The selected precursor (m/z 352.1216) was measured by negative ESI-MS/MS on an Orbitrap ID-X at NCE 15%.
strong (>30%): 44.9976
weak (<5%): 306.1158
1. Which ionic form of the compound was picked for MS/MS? [M+HCOO]-
2. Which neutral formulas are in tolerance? C13H19F2NO5 (+0.9 ppm), C16H21NO3S (-2.7 ppm), C16H18FNO4 (+4.6 ppm); 16 CHNOPSFCl formulas within 5 ppm
3. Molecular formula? C16H21NO3S
4. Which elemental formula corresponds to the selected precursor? C17H22NO5S-
5. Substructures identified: amide, alcohol, furan, thiophene
6. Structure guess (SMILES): Cc1cc(C(=O)NCCC(CCO)c2cccs2)c(C)o1
